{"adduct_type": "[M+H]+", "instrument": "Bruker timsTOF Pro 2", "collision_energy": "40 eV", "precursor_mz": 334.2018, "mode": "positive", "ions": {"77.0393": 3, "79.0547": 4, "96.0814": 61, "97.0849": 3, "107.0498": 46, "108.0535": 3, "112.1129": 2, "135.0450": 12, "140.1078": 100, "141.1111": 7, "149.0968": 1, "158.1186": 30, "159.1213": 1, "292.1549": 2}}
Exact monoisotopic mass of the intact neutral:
333.1940
Which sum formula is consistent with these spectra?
C19H27NO4
Write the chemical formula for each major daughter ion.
140.1078 C8H14NO+; 107.0498 C7H7O+; 96.0814 C6H10N+
Diagnostic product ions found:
77.0393 = phenyl
Structure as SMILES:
CC(C)Oc1ccccc1CC(=O)N1CCCC(CCC(=O)O)C1
